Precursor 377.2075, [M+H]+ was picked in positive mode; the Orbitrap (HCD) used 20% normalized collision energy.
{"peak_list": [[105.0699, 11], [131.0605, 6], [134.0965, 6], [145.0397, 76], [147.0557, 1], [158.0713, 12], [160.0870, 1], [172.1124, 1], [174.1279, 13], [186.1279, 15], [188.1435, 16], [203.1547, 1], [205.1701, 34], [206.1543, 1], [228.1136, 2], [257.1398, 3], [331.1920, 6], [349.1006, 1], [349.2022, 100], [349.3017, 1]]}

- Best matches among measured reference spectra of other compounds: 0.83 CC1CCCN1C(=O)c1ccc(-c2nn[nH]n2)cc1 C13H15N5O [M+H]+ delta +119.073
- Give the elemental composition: C21H24N6O
- Which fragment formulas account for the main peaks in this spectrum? 205.1701 C13H21N2+, 188.1435 C13H18N+, 186.1279 C13H16N+, 174.1279 C12H16N+, 134.0965 C9H12N+, 105.0699 C8H9+
- Any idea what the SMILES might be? O=C(NCC1CCN(CCc2ccccc2)C1)c1ccc(-n2cnnn2)cc1
